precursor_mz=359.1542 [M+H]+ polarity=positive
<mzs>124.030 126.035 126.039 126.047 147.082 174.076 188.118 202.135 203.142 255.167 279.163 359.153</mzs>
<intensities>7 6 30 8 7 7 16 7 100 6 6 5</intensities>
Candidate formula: C18H22N4O2S. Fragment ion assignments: 202.135 C12H16N3+; 188.118 C11H14N3+. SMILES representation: Cc1ccc(S(=O)(=O)Nc2ccc3c(c2)nc(C(C)(C)C)n3C)cn1. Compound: N-(2-tert-butyl-1-methyl-1H-1,3-benzodiazol-5-yl)-6-methylpyridine-3-sulfonamide. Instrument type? Bruker timsTOF Pro 2. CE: 40 eV. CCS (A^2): 191.8.
